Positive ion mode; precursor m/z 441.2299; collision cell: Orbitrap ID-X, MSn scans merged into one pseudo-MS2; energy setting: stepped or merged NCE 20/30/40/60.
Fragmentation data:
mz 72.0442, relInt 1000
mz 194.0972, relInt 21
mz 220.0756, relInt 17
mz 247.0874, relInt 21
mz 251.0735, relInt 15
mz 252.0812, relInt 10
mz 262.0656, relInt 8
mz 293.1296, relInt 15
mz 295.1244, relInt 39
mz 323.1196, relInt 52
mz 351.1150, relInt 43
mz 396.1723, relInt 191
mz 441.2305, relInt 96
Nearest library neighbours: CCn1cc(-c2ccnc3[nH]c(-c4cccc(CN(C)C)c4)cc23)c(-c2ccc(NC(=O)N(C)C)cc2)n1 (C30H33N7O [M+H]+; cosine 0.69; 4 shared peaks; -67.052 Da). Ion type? [M+H]+. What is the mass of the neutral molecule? 440.2212. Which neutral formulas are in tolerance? C24H37FO2S2 (+1.6 ppm), C27H28N4O2 (+3.2 ppm), C24H32N4O2S (-4.5 ppm), C19H32N6O4S (+4.7 ppm); 59 CHNOPSFCl formulas within 5 ppm. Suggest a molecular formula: C27H28N4O2. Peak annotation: 396.1723 C25H22N3O2+; 351.1150 C23H15N2O2+; 323.1196 C22H15N2O+; 295.1244 C21H15N2+; 72.0442 C3H6NO+. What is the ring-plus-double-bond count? 16. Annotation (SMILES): CN(C)Cc1cccc(N=C(c2ccccc2)c2c(O)[nH]c3cc(C(=O)N(C)C)ccc23)c1.
